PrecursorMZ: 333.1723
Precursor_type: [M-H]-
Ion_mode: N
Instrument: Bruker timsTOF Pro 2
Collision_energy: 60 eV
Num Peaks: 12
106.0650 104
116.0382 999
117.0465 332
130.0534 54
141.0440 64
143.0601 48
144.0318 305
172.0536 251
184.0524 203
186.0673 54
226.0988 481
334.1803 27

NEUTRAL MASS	334.1794
PRECURSOR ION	C20H21N4O-
FORMULA	C20H22N4O
RDBE	12
GROUPS	amide, aniline nitrogen, benzene ring, pyridine, piperidine
SMILES	CN(c1ccccc1)C1CCN(C(=O)c2c[nH]c3cccnc23)CC1
